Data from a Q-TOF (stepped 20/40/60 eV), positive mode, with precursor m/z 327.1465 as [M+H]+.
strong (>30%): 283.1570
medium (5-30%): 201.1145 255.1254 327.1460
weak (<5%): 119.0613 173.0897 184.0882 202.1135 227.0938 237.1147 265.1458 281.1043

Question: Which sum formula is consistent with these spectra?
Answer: C17H18N4O3
Question: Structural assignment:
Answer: O=C(O)C1(C(=O)Nc2cccc(-c3nc(C4CC4)n[nH]3)c2)CCC1
